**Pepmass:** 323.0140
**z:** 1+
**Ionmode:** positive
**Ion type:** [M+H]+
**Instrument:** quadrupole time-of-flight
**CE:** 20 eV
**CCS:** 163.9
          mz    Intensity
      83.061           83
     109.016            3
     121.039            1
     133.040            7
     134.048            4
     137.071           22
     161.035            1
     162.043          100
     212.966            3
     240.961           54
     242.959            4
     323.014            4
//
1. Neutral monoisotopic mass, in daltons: 322.0065
2. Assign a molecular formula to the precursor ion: C12H12BrN4O2+
3. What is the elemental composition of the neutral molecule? C12H11BrN4O2
4. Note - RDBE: 9
5. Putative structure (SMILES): Cc1cnn(CCc2nc(-c3ccc(Br)o3)no2)c1
